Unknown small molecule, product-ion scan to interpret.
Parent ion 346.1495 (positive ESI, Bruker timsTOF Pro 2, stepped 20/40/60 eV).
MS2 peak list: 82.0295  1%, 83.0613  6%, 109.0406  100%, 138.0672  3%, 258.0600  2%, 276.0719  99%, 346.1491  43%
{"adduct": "[M+H]+", "formula": "C14H18F3N5O2", "groups": "amide, pyrazole, trifluoromethyl", "smiles": "C(=O)(NCc1noc(C(F)(F)F)n1)c1cnn(C(CC)CC)c1C"}
